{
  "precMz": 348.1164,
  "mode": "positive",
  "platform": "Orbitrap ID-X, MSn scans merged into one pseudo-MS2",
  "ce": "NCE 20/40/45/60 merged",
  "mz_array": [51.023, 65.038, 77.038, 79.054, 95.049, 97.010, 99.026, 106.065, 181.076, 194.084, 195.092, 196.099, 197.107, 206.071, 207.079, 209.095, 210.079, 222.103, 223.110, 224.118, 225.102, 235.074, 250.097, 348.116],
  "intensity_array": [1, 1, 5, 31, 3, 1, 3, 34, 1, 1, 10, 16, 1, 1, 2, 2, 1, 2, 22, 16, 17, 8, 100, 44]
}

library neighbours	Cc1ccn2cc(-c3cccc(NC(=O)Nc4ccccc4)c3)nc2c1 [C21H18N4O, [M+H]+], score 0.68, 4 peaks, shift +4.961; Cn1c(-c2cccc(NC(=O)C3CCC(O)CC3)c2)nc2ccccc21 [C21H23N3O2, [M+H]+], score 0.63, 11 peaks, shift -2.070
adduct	[M+H]+
candidate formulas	C20H17N3OS (-0.3 ppm), C18H19FNO3P (+1.3 ppm), C15H12F3N7 (-4.3 ppm); 39 CHNOPSFCl formulas within 5 ppm
formula	C20H17N3OS
fragments	250.097 C15H12N3O+; 224.118 C14H14N3+; 223.110 C14H13N3+; 106.065 C7H8N+; 79.054 C6H7+
groups	amide, benzene ring, thiophene, imidazole
smiles	Cc1ccc2nc(-c3ccc(NC(=O)Cc4cccs4)cc3)[nH]c2c1
